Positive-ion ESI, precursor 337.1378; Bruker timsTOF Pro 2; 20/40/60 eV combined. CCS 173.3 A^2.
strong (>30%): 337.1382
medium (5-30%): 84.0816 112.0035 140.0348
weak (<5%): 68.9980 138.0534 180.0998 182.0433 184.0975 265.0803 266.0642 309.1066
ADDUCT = [M+H]+
CANDIDATE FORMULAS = C16H23ClF2O3 (+0.4 ppm), C14H19F3N2O4 (+2.5 ppm), C17H18F2N2O3 (+5.9 ppm); 65 CHNOPSFCl formulas within 10 ppm
FORMULA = C14H19F3N2O4
SMILES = CCOc1cc(C(=O)N2CC(C)(C)OC(C)(C(F)(F)F)C2)on1
NAME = 4-(3-ethoxy-1,2-oxazole-5-carbonyl)-2,2,6-trimethyl-6-(trifluoromethyl)morpholine
